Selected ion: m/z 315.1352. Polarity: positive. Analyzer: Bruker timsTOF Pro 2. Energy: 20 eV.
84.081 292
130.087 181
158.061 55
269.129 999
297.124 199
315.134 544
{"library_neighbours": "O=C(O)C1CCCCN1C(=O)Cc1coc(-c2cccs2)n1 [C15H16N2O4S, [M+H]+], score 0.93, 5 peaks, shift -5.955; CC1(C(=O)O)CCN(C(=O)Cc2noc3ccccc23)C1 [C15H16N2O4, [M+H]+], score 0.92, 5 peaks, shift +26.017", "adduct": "[M+H]+", "neutral_mass": "314.1267", "candidate_formulas": "C18H14N6 (-0.2 ppm), C17H18N2O4 (+4.0 ppm), C12H24FO6P (-4.9 ppm), C14H22N2O4S (-6.7 ppm), C12H18F4N2O3 (+8.2 ppm); 48 CHNOPSFCl formulas within 10 ppm", "formula": "C17H18N2O4", "fragments": "297.124 C17H17N2O3+; 269.129 C16H17N2O2+; 158.061 C10H8NO+; 130.087 C6H12NO2+; 84.081 C5H10N+", "diagnostic_ions": "84.081 = tetrahydropyridinium (piperidine type)", "smiles": "O=C(O)C1CCCCN1C(=O)Cc1coc(-c2ccccc2)n1", "name": "(2R)-1-[2-(2-phenyl-1,3-oxazol-4-yl)acetyl]piperidine-2-carboxylic acid"}
